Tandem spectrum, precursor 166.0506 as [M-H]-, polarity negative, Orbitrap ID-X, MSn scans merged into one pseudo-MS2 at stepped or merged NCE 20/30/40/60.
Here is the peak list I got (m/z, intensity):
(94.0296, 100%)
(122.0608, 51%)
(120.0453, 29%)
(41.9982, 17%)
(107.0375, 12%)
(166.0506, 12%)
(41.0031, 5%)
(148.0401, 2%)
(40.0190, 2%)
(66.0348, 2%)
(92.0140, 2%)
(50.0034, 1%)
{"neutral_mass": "167.0582", "formula": "C8H9NO3", "fragments": "122.0608 C7H8NO-, 120.0453 C7H6NO-, 94.0296 C5H4NO-", "diagnostic_ions": "41.9982 = cyanate", "smiles": "O=C(O)CCc1ccc(=O)[nH]c1"}
